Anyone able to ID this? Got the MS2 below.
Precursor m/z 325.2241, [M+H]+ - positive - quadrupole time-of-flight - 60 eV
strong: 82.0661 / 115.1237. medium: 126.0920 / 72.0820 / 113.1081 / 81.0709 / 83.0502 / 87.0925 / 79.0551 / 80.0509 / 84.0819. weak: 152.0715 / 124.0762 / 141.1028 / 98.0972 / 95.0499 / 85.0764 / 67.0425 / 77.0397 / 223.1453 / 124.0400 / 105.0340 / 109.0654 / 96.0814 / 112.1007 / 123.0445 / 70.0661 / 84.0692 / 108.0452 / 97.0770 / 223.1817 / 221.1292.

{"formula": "C16H28N4O3", "smiles": "CCN1CCN(C(=O)CC2CCN(C(=O)CC(N)=O)CC2)CC1"}
